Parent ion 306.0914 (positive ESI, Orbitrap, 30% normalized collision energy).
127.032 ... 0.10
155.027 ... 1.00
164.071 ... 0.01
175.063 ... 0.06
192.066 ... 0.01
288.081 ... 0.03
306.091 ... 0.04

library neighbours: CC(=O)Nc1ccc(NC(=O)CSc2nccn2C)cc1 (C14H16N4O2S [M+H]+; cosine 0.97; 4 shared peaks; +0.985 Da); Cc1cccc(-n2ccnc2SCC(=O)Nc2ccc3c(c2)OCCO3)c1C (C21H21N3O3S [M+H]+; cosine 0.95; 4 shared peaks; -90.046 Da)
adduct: [M+H]+
neutral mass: 305.0834
formula: C14H15N3O3S
fragments: 175.063 C10H9NO2+; 155.027 C6H7N2OS+; 127.032 C5H7N2S+
smiles: Cn1ccnc1SCC(=O)Nc1ccc2c(c1)OCCO2
